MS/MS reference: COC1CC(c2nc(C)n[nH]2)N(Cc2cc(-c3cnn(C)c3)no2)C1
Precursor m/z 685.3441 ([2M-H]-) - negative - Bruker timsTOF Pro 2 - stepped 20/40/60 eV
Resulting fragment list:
above 30% of base peak: m/z 342.169 [C16H20N7O2-]
5-30%: m/z 122.071 [C6H8N3-], 179.092 [C8H11N4O-]
